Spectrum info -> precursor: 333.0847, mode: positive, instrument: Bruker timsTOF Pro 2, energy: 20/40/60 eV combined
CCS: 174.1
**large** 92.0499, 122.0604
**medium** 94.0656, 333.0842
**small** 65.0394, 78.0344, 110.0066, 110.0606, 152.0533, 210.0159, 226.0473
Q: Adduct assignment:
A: [M+H]+
Q: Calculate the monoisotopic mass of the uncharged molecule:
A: 332.0766
Q: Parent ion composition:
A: C15H17N4OS2+
Q: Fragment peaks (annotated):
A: 122.0604 C7H8NO+, 94.0656 C6H8N+, 92.0499 C6H6N+
Q: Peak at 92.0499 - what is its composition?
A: C6H6N+
Q: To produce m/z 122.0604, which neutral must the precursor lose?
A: C8H9N3S2
Q: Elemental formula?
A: C15H16N4OS2
Q: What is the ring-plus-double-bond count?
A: 10
Q: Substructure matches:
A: methoxy; thioether; pyridine; thiophene
Q: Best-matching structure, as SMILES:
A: CCn1c(SCc2cccnc2OC)nnc1-c1cccs1
